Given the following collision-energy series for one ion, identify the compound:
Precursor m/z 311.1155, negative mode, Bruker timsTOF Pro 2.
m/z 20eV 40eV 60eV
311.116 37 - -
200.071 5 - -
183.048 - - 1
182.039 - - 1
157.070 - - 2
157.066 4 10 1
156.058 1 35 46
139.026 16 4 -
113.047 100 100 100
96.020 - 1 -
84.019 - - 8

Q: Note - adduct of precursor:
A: [M-H]-
Q: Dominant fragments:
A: 139.026 C4H3N4O2-; 113.047 C3H5N4O-
Q: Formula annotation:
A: C16H16N4O3
Q: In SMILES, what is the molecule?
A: COc1ccc2cccc(CC(=O)NCc3n[nH]c(=O)[nH]3)c2c1
